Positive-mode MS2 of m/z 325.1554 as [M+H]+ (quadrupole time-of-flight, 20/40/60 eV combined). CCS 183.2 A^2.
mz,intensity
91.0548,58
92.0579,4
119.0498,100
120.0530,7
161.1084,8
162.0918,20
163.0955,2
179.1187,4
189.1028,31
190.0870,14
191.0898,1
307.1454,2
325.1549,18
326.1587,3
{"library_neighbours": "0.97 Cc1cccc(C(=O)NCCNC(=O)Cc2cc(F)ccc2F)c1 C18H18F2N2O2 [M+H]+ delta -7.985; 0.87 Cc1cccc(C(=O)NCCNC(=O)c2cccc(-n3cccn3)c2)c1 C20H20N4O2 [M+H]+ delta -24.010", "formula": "C19H20N2O3", "smiles": "Cc1cccc(C(=O)NCCNC(=O)C2COc3ccccc32)c1"}
